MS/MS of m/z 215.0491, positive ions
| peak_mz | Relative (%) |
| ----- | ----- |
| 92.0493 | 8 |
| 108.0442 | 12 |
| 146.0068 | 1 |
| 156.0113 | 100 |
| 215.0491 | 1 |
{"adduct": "[M+H]+", "neutral_mass": "214.0412", "formula": "C8H10N2O3S", "class": "Benzene and substituted derivatives / Benzenesulfonamides", "name": "sulfacetamide", "smiles": "CC(=O)NS(=O)(=O)c1ccc(N)cc1", "instrument": "Orbitrap ID-X", "collision_energy": "NCE 15"}
